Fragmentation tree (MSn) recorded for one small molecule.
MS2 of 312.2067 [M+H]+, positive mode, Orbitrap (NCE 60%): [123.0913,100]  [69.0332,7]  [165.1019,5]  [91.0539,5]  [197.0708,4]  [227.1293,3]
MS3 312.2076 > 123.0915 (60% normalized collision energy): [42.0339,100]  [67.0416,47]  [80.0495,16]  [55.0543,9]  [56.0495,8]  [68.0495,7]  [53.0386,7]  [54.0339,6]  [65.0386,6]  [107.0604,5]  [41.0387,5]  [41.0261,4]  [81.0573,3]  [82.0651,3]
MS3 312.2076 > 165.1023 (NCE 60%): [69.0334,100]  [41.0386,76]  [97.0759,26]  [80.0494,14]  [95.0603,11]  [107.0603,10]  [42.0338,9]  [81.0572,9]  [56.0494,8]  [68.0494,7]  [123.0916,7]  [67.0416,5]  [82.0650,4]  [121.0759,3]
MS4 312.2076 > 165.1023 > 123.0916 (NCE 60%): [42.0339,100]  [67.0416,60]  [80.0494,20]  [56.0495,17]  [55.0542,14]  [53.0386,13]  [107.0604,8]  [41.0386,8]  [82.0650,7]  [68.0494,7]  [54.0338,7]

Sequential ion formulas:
C19H26N3O+ -(C12H15NO)-> C7H11N2+
C19H26N3O+ -(C10H13N)-> C9H13N2O+ -(C2H2O)-> C7H11N2+
FORMULA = C19H25N3O
SMILES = Cc1n[nH]c(C)c1C(C)CC(=O)N1CC(C)C1c1ccccc1
